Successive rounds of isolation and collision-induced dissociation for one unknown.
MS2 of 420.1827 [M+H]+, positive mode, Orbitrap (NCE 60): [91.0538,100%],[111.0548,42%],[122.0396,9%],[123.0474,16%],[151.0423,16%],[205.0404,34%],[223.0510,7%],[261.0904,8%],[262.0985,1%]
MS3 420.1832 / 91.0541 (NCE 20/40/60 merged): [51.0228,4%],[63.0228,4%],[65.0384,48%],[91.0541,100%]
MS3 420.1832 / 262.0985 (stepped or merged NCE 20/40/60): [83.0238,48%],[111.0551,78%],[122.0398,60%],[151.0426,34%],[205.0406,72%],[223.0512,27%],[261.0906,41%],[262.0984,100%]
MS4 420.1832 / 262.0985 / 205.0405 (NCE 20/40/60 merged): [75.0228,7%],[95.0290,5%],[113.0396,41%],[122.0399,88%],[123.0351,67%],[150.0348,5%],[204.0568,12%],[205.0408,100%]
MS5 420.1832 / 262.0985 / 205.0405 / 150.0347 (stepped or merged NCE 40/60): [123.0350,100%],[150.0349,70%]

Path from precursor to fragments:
C23H23FN5O2+, minus C16H16FN5O2 gives C7H7+
C23H23FN5O2+, minus C10H10N2 gives C13H13FN3O2+, minus C3H7N gives C10H6FN2O2+, minus C2HNO gives C8H5FNO+
1. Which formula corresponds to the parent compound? C23H22FN5O2
2. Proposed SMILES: O=C(NCCCn1ccnc1)c1nn(-c2ccc(F)cc2)cc1OCc1ccccc1
